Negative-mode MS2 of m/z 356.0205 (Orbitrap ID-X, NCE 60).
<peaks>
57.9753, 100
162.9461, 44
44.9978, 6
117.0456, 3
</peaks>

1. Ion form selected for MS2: [M+HCOO]-
2. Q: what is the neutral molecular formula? C12H13N3OS3
3. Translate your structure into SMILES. C(CSc1nc(SC)ns1)C(=O)Nc1ccccc1
